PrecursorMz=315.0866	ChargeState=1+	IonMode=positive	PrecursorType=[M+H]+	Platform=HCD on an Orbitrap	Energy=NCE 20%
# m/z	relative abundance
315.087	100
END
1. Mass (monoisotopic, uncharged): 314.0790
2. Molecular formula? C17H14O6
3. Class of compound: Isoflavonoids / O-methylated isoflavonoids
4. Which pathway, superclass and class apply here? Shikimates and Phenylpropanoids; Isoflavonoids
5. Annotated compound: Odoratin
6. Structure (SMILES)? COc1ccc(-c2coc3cc(O)c(OC)cc3c2=O)cc1O
7. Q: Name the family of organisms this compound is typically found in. Fabaceae
